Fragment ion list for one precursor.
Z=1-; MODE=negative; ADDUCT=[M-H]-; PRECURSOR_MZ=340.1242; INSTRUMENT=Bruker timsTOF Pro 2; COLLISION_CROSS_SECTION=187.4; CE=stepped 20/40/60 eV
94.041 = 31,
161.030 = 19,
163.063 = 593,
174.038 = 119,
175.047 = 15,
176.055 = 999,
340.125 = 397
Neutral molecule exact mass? 341.1310. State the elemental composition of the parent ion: C17H18N5OS-. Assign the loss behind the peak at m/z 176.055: C7H8N4O. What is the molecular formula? C17H19N5OS. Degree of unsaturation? 11. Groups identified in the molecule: amide, pyridine, thiophene. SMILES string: Cc1cc(C)c2c(C)c(C(=O)NCCNc3cnccn3)sc2n1.
